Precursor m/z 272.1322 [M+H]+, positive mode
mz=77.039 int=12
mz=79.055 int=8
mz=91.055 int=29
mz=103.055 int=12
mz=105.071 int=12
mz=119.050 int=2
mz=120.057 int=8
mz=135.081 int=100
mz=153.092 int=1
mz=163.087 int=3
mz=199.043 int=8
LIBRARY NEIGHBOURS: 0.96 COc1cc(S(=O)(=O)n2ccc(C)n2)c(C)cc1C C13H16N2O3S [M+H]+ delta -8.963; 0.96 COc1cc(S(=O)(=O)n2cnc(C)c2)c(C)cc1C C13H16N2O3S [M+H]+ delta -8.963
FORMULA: C13H21NO3S
SMILES: O=S(=O)(NCC(C)C)c1cc(OC)c(C)cc1C
NAME: 5-methoxy-2,4-dimethyl-N-(2-methylpropyl)benzene-1-sulfonamide
INSTRUMENT: Bruker timsTOF Pro 2
COLLISION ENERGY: stepped 20/40/60 eV
